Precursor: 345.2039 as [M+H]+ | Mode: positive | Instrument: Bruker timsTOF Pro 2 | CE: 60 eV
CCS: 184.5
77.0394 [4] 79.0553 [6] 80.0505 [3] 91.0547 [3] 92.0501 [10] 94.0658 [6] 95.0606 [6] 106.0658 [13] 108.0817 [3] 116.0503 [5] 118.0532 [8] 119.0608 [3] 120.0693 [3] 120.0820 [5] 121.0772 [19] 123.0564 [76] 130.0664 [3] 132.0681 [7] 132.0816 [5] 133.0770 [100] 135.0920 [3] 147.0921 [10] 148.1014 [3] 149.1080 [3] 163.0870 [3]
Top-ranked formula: C17H24N6O2. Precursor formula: C17H25N6O2+. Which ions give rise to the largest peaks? 133.0770 C8H9N2+; 123.0564 C6H7N2O+; 121.0772 C7H9N2+. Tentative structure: C1CC(CNC(=O)c2cc(C)n(C)n2)C(c2cnn(C)c2)N(C)C1=O.
